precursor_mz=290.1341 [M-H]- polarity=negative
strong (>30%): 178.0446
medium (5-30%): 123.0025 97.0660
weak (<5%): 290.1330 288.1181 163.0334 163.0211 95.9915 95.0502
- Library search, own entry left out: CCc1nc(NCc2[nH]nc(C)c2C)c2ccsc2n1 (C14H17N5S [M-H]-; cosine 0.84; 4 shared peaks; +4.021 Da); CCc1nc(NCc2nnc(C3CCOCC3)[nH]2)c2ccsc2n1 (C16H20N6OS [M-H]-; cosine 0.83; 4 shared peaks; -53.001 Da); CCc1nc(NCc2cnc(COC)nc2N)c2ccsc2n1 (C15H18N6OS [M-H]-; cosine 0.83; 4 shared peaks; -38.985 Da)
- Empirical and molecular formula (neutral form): C15H21N3OS
- Write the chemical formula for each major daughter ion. 178.0446 C8H8N3S-; 97.0660 C6H9O-
- Unsaturation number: 7
- What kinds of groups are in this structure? alcohol; thiophene; pyrimidine
- Structure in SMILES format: CCc1nc(NCC2(CO)CCCC2)c2ccsc2n1
- Compound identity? {1-[({2-ethylthieno[2,3-d]pyrimidin-4-yl}amino)methyl]cyclopentyl}methanol
- MS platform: Bruker timsTOF Pro 2
- Energy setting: 40 eV
- CCS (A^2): 172.7
